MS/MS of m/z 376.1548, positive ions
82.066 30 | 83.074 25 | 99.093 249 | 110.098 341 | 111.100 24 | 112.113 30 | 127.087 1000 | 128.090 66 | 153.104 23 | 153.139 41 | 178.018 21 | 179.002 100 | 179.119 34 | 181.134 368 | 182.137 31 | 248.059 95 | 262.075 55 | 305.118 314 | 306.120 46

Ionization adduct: [M+H]+. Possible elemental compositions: C14H30ClNO6S (-1.9 ppm), C18H22ClN5O2 (+3.5 ppm), C13H19F6N5O (-4.9 ppm); 89 CHNOPSFCl formulas within 10 ppm. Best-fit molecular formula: C18H22ClN5O2. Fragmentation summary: 305.118 C15H18ClN4O+; 181.134 C10H17N2O+; 127.087 C6H11N2O+; 110.098 C7H12N+; 99.093 C5H11N2+. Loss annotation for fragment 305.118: C3H5NO. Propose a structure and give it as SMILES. CN1CCC(N2CCC(NC(=O)c3n[nH]c4ccc(Cl)cc34)CC2)C1=O. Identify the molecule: 5-chloro-N-[1-(1-methyl-2-oxopyrrolidin-3-yl)piperidin-4-yl]-1H-indazole-3-carboxamide. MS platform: Bruker timsTOF Pro 2. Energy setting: 40 eV. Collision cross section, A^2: 190.8.
